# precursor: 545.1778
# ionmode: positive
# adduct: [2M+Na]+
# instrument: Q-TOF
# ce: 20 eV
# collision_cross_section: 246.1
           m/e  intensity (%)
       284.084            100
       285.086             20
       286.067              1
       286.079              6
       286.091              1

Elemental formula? C13H15N3OS
Identify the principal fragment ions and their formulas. 284.084 C13H15N3NaOS+
